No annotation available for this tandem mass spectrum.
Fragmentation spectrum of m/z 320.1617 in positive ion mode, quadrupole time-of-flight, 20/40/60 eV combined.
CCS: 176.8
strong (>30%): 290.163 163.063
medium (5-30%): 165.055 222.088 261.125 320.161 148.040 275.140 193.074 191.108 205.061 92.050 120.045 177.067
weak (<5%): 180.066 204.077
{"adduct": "[M+H]+", "precursor_ion": "C16H22N3O4+", "formula": "C16H21N3O4", "smiles": "CCC(CC)C(=O)Nc1nonc1-c1ccc(OC)c(OC)c1"}
